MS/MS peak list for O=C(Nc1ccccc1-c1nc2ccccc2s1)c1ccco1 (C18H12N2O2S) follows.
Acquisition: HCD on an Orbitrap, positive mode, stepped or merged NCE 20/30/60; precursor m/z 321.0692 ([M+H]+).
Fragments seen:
- high, above 30% of base peak: 95.0125 [C5H3O2+], 303.0588 [C18H11N2OS+], 321.0693 [C18H13N2O2S+]
- mid, 5-30%: 253.0431 [C14H9N2OS+]
- low, below 5%: 209.0293 [C13H7NS+], 210.0371 [C13H8NS+]
